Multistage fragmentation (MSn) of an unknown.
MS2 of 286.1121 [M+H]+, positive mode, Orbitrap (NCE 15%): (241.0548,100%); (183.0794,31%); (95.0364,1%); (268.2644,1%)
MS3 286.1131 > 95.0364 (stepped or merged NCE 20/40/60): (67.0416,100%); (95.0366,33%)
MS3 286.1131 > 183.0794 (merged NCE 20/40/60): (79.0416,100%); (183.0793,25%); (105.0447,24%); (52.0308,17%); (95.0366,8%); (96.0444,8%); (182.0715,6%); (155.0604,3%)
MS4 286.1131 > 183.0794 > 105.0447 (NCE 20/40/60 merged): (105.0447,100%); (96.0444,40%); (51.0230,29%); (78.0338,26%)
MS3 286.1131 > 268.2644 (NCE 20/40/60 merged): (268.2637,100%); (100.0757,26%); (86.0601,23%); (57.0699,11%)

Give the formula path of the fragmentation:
C14H16N5S+ -(C3H7N2S)-> C11H9N3+ -(C5H4N)-> C6H5N2+
{"formula": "C14H15N5S", "smiles": "CN(C)C(=S)NN=C(c1ccccn1)c1ccccn1", "name": "Dp44mT"}
